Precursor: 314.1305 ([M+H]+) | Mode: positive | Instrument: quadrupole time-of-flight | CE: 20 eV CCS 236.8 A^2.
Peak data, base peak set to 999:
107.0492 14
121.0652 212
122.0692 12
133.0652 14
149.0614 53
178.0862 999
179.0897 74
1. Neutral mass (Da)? 313.1227
2. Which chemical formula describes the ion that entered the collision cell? C17H17FN3O2+
3. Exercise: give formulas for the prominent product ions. 178.0862 C10H12NO2+; 149.0614 C9H9O2+; 121.0652 C8H9O+
4. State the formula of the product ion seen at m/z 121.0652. C8H9O+
5. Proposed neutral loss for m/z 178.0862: C7H5FN2
6. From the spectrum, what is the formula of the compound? C17H16FN3O2
7. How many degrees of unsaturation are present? 11
8. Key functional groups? amide, aniline nitrogen, nitrile, benzene ring, aryl fluoride
9. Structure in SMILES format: CNC(=O)COc1cccc(CNc2ccc(F)cc2C#N)c1
